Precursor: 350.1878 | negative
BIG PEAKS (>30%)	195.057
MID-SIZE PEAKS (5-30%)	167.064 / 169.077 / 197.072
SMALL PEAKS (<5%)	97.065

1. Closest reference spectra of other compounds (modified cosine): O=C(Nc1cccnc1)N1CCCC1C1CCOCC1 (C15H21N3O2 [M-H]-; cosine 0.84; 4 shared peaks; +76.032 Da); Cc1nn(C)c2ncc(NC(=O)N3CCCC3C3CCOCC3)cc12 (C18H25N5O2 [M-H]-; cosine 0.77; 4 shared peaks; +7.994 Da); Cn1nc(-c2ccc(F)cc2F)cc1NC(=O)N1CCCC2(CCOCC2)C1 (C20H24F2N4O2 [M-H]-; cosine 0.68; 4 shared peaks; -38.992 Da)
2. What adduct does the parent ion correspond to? [M-H]-
3. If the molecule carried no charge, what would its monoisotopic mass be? 351.1947
4. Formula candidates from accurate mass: C14H25N9S (-0.8 ppm), C21H25N3O2 (+1.1 ppm), C16H28F3N3S (-1.5 ppm), C17H31ClFNO3 (-7.3 ppm); 32 CHNOPSFCl formulas within 10 ppm
5. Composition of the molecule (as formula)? C21H25N3O2
6. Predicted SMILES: O=C(Nc1ccnc(-c2ccccc2)c1)N1CCCC2(CCOCC2)C1
7. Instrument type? Bruker timsTOF Pro 2
8. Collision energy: 60 eV
9. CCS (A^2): 193.2
